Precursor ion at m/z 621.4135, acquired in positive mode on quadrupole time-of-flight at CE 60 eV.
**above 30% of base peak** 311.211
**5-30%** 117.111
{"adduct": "[2M+H]+", "formula": "C20H26N2O"}
